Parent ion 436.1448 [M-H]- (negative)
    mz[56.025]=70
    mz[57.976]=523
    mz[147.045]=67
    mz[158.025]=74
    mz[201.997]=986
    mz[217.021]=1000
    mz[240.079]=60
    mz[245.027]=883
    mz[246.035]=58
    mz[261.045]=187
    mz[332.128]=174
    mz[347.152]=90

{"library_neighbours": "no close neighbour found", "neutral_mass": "437.1522", "formula": "C22H23N5O3S", "fragments": "261.045 C11H9N4O2S-, 147.045 C9H7O2-, 57.976 CNS-", "groups": "amide, methoxy, thioether, benzene ring, furan", "smiles": "COc1cccc2cc(-c3nnc(SCC(=O)Nc4ccccc4C(C)C)n3N)oc12", "instrument": "Orbitrap ID-X", "collision_energy": "NCE 60"}
